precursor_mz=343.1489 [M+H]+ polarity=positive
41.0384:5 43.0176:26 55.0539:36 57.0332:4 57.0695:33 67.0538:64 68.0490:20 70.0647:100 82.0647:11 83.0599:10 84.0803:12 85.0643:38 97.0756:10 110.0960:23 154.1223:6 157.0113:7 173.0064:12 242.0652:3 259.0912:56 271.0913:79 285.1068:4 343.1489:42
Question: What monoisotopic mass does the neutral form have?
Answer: 342.1413
Question: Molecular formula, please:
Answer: C16H23FN2O3S
Question: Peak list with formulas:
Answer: 271.0913 C12H16FN2O2S+, 259.0912 C11H16FN2O2S+, 85.0643 C5H9O+, 70.0647 C4H8N+, 67.0538 C5H7+
Question: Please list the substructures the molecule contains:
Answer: tertiary amine, sulfonamide, benzene ring, pyrrolidine, aryl fluoride
Question: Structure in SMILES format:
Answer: Cc1cc(F)ccc1S(=O)(=O)NC1CCN(C2CCOCC2)C1
Question: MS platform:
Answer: Orbitrap ID-X
Question: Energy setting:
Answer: NCE 45
